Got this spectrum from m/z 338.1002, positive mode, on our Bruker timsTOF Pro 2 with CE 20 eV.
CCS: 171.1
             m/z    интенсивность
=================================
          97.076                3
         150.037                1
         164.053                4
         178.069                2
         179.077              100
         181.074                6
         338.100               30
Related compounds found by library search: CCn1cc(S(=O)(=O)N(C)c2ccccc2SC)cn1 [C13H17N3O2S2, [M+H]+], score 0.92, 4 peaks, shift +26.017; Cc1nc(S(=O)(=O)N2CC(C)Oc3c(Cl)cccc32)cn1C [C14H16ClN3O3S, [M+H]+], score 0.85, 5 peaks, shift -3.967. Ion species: [M+H]+. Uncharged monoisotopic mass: 337.0919. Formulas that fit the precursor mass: C7H21ClFN7OS2 (+2.3 ppm), C9H21FNO9P (-2.6 ppm), C15H19N3O2S2 (+3.1 ppm), C14H15N3O7 (+5.7 ppm); 82 CHNOPSFCl formulas within 10 ppm. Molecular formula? C15H19N3O2S2. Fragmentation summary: 179.077 C10H13NS+; 164.053 C9H10NS+. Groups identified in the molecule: aniline nitrogen; sulfonamide; thioether; benzene ring; imidazole. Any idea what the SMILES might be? c1c(S(=O)(=O)N2c3ccccc3SC(C)C2C)nc(C)n1C.
